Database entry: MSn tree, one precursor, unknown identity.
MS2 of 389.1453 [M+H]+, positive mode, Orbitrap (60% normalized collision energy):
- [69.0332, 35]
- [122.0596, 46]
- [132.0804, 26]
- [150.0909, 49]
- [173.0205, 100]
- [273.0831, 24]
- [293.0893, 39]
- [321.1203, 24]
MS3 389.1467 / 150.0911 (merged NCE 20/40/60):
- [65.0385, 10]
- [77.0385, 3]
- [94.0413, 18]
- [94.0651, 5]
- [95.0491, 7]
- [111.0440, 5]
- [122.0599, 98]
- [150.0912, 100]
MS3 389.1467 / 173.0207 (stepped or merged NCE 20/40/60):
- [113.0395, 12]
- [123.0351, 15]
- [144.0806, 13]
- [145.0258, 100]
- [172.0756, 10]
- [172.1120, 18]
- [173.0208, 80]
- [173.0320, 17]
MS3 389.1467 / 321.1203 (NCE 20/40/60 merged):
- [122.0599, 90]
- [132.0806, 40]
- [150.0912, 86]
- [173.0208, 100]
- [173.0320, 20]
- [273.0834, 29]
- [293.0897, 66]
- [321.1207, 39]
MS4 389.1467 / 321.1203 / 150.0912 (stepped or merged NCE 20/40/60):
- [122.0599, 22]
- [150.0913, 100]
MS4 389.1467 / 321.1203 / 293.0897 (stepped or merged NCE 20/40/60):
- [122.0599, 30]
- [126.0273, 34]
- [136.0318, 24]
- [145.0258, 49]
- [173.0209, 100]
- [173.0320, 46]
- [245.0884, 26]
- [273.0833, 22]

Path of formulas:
C21H20F3N2O2+, minus C13H16N2O gives C8H4F3O+
C21H20F3N2O2+, minus CH5FO2 gives C20H15F2N2+, minus C2H4 gives C18H11F2N2+
Question: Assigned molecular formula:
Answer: C21H19F3N2O2
Question: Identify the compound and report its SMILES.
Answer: C(F)(F)(F)c1ccc(C(=O)Nc2ccc3c(c2)N(C(=O)C2CC2)CCC3)cc1
